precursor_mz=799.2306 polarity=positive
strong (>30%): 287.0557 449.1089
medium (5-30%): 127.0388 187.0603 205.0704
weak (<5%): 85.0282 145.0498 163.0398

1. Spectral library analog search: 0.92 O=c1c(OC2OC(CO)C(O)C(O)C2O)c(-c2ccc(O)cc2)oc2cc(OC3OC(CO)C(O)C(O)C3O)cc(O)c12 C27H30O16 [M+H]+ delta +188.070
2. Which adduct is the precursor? [M+H]+
3. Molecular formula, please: C35H42O21
4. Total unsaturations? 15
5. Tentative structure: CC(=O)OCC1OC(Oc2c(-c3ccc(O)cc3)oc3cc(OC4OC(CO)C(O)C(O)C4O)cc(O)c3c2=O)C(OC2OC(C)C(O)C(O)C2O)C(O)C1O
6. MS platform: Orbitrap ID-X
7. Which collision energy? NCE 20%
